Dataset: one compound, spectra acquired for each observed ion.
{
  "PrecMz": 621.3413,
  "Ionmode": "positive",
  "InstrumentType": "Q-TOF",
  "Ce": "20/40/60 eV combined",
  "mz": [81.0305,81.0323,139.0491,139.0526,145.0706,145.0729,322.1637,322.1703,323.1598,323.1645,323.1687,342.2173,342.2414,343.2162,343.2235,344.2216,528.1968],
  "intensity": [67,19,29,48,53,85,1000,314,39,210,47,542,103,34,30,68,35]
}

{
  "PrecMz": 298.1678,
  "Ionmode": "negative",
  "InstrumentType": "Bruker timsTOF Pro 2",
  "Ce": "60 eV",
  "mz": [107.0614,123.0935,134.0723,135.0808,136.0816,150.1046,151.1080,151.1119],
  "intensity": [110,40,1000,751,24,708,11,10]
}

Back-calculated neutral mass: 299.1760 from 621.3413 as [2M+Na]+, 299.1751 from 298.1678 as [M-H]-.
FORMULA: C16H21N5O
FRAGMENTS: from the [2M+Na]+ precursor, 322.1637 C16H21N5NaO+; 145.0729 C7H10N2Na+
SMILES: Cc1cccc(CNC(=O)Nc2cnc(C(C)(C)C)nc2)n1
